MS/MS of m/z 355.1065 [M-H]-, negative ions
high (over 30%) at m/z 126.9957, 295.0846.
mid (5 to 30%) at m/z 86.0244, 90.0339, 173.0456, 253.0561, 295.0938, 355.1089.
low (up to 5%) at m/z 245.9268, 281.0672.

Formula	C16H21ClN2O5
Smiles	COc1cccc(Cl)c1C(=O)N1CCOC(CN(C)CC(=O)O)C1
Instrument	Bruker timsTOF Pro 2
Collision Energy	40 eV
Ccs	177.6
